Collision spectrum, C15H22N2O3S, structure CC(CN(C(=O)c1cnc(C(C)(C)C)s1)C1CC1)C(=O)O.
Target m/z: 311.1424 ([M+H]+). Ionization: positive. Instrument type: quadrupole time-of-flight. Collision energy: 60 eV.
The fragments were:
126.0377 (100), 86.0063 (94), 141.0611 (80), 83.9907 (78), 140.0534 (47), 112.0220 (44), 142.0684 (30), 111.9858 (24)
CCS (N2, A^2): 173.9
